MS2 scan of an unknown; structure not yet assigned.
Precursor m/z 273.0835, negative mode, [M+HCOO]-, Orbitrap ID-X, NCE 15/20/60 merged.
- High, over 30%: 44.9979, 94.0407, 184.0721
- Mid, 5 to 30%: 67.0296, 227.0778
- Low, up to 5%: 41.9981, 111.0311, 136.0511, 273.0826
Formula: C8H12N4O4
Class: Triazines / Triazinones
Smiles: n1cn(C2CC(O)C(CO)O2)c(=O)nc1N
Name: Decitabine
